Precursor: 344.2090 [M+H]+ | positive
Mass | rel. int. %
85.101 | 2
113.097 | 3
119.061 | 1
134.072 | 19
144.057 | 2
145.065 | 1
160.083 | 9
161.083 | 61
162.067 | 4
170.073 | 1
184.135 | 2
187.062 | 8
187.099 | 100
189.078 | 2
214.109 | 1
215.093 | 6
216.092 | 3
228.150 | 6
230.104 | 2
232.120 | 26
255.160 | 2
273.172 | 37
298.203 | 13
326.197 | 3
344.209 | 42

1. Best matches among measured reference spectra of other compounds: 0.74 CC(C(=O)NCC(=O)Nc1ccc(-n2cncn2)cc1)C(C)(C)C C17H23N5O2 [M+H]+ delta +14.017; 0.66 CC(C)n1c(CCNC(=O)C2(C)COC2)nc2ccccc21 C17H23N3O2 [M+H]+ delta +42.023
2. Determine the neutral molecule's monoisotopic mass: 343.2008
3. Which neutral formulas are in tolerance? C18H25N5O2 (+2.6 ppm), C14H30FNO7 (+3.2 ppm), C18H33NOS2 (+4.0 ppm); 28 CHNOPSFCl formulas within 10 ppm
4. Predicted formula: C18H25N5O2
5. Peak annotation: 232.120 C11H14N5O+; 187.099 C10H11N4+; 161.083 C8H9N4+
6. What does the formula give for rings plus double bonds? 9
7. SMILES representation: CC(NC(=O)CCC(C)(C)C)C(=O)Nc1ccc(-n2cncn2)cc1
8. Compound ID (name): 4,4-dimethyl-N-(1-{[4-(1H-1,2,4-triazol-1-yl)phenyl]carbamoyl}ethyl)pentanamide
9. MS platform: Bruker timsTOF Pro 2
10. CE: 40 eV
11. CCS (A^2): 203.6
